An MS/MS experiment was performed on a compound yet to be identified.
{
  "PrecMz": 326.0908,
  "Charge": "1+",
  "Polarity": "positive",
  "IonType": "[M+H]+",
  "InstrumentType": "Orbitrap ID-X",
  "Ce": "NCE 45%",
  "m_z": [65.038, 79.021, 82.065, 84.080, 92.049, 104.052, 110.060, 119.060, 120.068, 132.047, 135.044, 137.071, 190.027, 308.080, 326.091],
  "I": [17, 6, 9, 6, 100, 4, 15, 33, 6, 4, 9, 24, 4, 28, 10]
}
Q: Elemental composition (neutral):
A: C15H11F4N3O
Q: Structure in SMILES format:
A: n1cnc(C(=O)Nc2ccc(F)c(C(F)(F)F)c2)cc1C1CC1
Q: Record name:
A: 6-Cyclopropyl-N-[4-fluoro-3-(trifluoromethyl)phenyl]pyrimidine-4-carboxamide
